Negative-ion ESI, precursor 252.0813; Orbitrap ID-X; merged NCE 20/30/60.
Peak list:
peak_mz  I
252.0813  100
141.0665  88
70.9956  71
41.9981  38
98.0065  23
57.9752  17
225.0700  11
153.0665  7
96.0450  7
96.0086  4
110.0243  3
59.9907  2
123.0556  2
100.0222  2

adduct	[M-H]-
fragments	225.0700 C10H13N2O2S-, 153.0665 C7H9N2O2-, 141.0665 C6H9N2O2-, 98.0065 C4H4NS-, 41.9981 CNO-
neutral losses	CHN (hydrogen cyanide) to 225.0700
diagnostic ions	41.9981 = cyanate
formula	C11H15N3O2S
rdbe	6
groups	amide, lactam, thiazole
smiles	Cc1ncsc1CNC(=O)C1CCNC(=O)C1
